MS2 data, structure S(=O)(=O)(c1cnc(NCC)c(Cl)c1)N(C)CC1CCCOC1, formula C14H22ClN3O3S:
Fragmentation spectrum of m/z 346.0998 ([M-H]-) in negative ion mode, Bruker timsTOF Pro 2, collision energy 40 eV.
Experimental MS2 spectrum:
[91.0299,15], [104.9900,18], [105.9988,36], [119.0464,17], [119.0498,16], [119.0601,30], [135.0557,18], [183.0238,35], [264.0851,19], [346.0991,100]
